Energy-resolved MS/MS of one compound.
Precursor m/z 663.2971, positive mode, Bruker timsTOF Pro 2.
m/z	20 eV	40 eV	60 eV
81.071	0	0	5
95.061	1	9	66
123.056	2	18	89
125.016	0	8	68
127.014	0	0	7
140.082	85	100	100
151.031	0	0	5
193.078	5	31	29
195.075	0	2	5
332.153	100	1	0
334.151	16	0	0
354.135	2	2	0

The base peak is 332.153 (C18H23ClN3O+) when the collision energy is low and 140.082 (C6H10N3O+) when it is high.
adduct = [2M+H]+
fragments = 332.153 C18H23ClN3O+; 193.078 C12H14Cl+; 140.082 C6H10N3O+; 125.016 C7H6Cl+; 123.056 C6H7N2O+; 95.061 C5H7N2+
formula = C18H22ClN3O
smiles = C1(NC(=O)Cc2cc(C)[nH]n2)(c2ccc(Cl)cc2)CCCCC1
